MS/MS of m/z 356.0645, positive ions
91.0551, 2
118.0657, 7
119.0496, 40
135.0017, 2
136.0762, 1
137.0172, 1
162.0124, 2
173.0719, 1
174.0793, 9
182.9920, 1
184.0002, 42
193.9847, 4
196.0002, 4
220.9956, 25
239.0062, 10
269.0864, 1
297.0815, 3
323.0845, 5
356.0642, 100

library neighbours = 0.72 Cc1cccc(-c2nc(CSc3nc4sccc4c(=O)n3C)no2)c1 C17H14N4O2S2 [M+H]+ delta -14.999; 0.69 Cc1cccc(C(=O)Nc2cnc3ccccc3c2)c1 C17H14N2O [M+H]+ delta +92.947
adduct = [M+H]+
candidate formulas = C9H15Cl2N7O4 (+2.7 ppm), C16H13N5OS2 (+3.0 ppm), C21H7F2N3O (+4.2 ppm), C10H15ClF5N3OS (+7.8 ppm); 127 CHNOPSFCl formulas within 10 ppm
formula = C16H13N5OS2
precursor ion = C16H14N5OS2+
rdbe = 13
groups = thioether; benzene ring; thiophene; pyrimidine
smiles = Cc1cccc(-c2nc(CSc3nc(N)c4ccsc4n3)no2)c1
instrument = Bruker timsTOF Pro 2
collision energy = 20 eV
ccs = 181.5
